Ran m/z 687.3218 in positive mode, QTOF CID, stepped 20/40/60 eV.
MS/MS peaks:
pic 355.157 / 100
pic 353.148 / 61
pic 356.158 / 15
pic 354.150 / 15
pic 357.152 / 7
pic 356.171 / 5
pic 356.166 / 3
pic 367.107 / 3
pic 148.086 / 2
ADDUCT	[2M+Na]+
FORMULA	C17H24N4OS
RDBE	8
SMILES	CCSc1ccc(C(C)NC(=O)N(C)Cc2cnn(C)c2)cc1
NAME	1-{1-[4-(ethylsulfanyl)phenyl]ethyl}-3-methyl-3-[(1-methyl-1H-pyrazol-4-yl)methyl]urea
